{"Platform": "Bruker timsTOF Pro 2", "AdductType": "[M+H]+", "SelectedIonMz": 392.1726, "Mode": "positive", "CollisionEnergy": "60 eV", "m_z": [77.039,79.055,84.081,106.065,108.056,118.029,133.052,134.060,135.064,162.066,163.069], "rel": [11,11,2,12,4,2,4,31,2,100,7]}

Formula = C21H21N5O3
Smiles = c1(C#N)cccc(OC2CCN(C(=O)Cc3c(C)[nH]c4ccnn4c3=O)CC2)c1
